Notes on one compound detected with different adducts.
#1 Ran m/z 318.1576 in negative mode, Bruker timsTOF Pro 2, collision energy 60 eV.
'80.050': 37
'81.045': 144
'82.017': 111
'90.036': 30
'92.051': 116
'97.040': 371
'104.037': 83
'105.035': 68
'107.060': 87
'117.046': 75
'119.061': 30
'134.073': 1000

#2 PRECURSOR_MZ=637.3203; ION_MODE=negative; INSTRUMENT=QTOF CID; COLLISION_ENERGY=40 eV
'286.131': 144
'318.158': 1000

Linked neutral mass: 319.1649 from 318.1576 as [M-H]-, 319.1638 from 637.3203 as [2M-H]-
Formula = C15H21N5O3
Fragments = from the [2M-H]- precursor, 318.158 C15H20N5O3-, 286.131 C14H16N5O2-
Smiles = COCCn1ncc2c1C(NC(=O)c1cn(C)c(=O)[nH]1)CCC2
